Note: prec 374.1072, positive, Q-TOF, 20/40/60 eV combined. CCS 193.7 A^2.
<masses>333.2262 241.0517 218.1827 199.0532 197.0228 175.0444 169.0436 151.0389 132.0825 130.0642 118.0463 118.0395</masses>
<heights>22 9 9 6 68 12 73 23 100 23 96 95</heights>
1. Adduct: [M+H]+
2. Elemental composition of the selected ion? C19H20NO5S+
3. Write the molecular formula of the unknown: C19H19NO5S
4. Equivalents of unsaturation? 11
5. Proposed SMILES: CS(=O)(=O)Cc1cccc(C(=O)N2Cc3ccccc3CC2C(=O)O)c1
